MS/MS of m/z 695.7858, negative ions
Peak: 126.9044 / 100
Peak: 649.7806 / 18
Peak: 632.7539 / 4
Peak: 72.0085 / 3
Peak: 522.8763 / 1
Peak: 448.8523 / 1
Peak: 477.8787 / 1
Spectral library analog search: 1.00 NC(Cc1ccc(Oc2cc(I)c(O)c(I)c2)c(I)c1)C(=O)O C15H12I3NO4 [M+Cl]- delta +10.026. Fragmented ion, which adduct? [M+HCOO]-. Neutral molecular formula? C15H12I3NO4. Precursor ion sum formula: C16H13I3NO6-. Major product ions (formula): 649.7806 C15H11I3NO4-; 632.7539 C15H8I3O4-; 126.9044 I-; 72.0085 C2H2NO2-. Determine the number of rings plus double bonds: 9. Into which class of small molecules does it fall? Organic acids and derivatives > Carboxylic acids and derivatives > Amino acids, peptides, and analogues. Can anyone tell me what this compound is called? liothyronine. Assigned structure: NC(Cc1cc(I)c(Oc2ccc(O)c(I)c2)c(I)c1)C(=O)O. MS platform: Orbitrap ID-X. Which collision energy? merged NCE 15/20/60.
